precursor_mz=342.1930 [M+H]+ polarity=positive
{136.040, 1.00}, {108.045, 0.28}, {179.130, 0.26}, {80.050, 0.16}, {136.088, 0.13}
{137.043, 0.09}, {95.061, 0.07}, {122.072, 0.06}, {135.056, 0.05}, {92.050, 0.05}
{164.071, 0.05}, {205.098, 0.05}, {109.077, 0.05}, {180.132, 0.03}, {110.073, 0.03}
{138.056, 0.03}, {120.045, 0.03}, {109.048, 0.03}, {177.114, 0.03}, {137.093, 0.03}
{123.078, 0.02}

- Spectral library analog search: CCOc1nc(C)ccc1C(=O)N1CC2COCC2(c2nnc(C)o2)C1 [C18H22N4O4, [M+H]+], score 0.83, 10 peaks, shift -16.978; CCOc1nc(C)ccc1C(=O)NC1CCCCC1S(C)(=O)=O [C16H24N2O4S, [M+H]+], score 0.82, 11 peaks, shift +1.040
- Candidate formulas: C18H23N5O2 (+1.6 ppm), C13H23F4N5O (+5.4 ppm), C10H28ClN9S (-5.8 ppm), C11H28FN7S2 (+7.5 ppm), C16H22F3N5 (+8.8 ppm); 32 CHNOPSFCl formulas within 10 ppm
- Molecular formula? C18H23N5O2
- Structure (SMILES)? CCOc1nc(C)ccc1C(=O)N1CCN(c2ccnc(C)n2)CC1
- MS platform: Bruker timsTOF Pro 2
- CE: 60 eV
- Collision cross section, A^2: 190.4
